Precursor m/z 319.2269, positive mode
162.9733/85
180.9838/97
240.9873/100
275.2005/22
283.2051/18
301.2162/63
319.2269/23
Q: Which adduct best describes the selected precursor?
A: [M+H-2H2O]+
Q: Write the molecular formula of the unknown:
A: C20H34O5
Q: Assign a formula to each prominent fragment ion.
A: 301.2162 C20H29O2+, 283.2051 C20H27O+, 275.2005 C18H27O2+
Q: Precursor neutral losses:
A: H2O (water) to 301.2162, H4O2 (two waters) to 283.2051
Q: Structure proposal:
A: CCCCCC(O)C=CC1C(O)CC(O)C1CC=CCCCC(=O)O
Q: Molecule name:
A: (Z)-7-[(1R,3R,5S)-3,5-dihydroxy-2-[(E,3S)-3-hydroxyoct-1-enyl]cyclopentyl]hept-5-enoic acid
Q: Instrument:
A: Orbitrap ID-X
Q: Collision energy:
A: 15% (normalized)
